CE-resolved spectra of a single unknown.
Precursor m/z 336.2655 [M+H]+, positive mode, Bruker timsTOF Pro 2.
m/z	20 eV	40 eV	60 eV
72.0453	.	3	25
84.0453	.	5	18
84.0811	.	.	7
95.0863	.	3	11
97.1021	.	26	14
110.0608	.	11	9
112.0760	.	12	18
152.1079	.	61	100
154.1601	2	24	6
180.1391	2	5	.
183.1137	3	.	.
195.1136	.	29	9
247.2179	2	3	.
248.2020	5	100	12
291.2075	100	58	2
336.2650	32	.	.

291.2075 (C17H27N2O2+) rules the low-energy spectrum, and 152.1079 (C9H14NO+) rules the high-energy one.
Main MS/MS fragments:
291.2075 C17H27N2O2+, 248.2020 C16H26NO+, 195.1136 C10H15N2O2+, 154.1601 C10H20N+, 152.1079 C9H14NO+, 112.0760 C6H10NO+, 110.0608 C6H8NO+, 97.1021 C7H13+
Best-fit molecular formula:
C19H33N3O2
SMILES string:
C=CCN(CC1CCCCC1)C(=O)C1CCN(C(=O)N(C)C)CC1
